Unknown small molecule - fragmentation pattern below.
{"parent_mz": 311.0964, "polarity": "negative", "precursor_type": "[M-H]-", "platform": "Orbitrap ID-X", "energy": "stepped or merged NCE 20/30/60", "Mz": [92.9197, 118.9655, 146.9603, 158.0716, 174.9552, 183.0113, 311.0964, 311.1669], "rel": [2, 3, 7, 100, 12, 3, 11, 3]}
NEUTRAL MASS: 312.1045
PRECURSOR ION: C16H15N4OS-
FRAGMENTS: 158.0716 C9H8N3-
FORMULA: C16H16N4OS
RDBE: 11
GROUPS: amide; pyridine; thiophene; pyrazole
SMILES: Cc1cc(-c2cccnc2)nn1CCNC(=O)c1ccsc1
